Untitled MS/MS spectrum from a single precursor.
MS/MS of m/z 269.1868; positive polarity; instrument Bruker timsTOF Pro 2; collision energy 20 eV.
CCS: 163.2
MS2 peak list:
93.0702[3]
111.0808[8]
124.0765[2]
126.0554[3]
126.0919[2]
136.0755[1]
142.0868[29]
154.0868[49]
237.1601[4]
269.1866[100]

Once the [M+H]+ adduct is accounted for, M = 269.1868 - 1.0073 = 268.1795 Da.
10 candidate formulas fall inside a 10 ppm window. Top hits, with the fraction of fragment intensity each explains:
C14H24N2O3 +3.1 ppm, 99%
C8H25N6O2P +6.9 ppm, 7%
C7H21FN8O2 +8.8 ppm, 48%
Note: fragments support C14H24N2O3 best. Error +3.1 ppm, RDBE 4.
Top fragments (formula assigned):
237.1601 C13H21N2O2+, loss of methanol (CH4O)
154.0868 C8H12NO2+, loss of C6H13NO
142.0868 C7H12NO2+, loss of C7H13NO
126.0554 C6H8NO2+, loss of C8H17NO
111.0808 C7H11O+, loss of C7H14N2O2
Assign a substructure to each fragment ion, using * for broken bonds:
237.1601 *CC1CCN(C(=O)N2CCC3(CCOC3)C2)C1
154.0868 *C(=O)N1CCC2(CCOC2)C1
142.0868 *C(=O)N1CCC(COC)C1
126.0554 *OCC1CCN(C(*)=O)C1
We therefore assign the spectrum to COCC1CCN(C(=O)N2CCC3(CCOC3)C2)C1, a compound of formula C14H24N2O3.
